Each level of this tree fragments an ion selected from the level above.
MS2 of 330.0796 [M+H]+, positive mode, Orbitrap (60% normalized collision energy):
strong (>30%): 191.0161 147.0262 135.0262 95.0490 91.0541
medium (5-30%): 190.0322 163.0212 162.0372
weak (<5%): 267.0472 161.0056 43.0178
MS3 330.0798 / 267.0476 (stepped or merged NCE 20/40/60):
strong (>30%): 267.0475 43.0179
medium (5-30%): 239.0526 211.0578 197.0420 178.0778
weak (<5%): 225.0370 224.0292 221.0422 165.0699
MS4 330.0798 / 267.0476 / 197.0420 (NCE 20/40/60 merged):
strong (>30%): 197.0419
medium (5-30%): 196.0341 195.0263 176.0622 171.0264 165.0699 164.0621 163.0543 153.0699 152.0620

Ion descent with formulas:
C17H16NO4S+, minus CH5NO2 gives C16H11O2S+
Write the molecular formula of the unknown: C17H15NO4S
Give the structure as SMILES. Cc1ccc(CC(=O)NCc2c(C(=O)O)sc3ccccc23)o1
